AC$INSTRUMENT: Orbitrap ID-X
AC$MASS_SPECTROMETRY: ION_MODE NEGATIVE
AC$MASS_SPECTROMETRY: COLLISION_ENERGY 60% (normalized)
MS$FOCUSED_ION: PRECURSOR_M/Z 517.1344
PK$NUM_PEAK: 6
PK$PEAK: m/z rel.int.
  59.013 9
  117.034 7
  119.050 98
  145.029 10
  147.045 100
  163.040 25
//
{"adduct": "[M-H]-", "diagnostic_ions": "163.040 = coumarate; 59.013 = acetate or sugar cross-ring ion", "formula": "C25H26O12", "smiles": "O=C(C=Cc1ccc(O)cc1)OCC1=CC2OC(=O)C3=COC(OC4OC(CO)C(O)C(O)C4O)C1C32", "name": "10-O-Coumaroyl-10-O-deacetylasperuloside"}
